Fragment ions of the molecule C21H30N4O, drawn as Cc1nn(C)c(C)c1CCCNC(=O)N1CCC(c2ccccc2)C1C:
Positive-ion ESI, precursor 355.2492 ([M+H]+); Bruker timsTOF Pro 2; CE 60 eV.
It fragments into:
strong (>30%): 91.0549 105.0704 115.0548 117.0703 123.0922 130.0780 145.0993
medium (5-30%): 103.0549 111.0923 128.0624 129.0699 131.0854 143.0860 144.0823 146.0982 151.1235 160.1127 194.1294
Ion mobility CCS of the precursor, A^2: 192.0
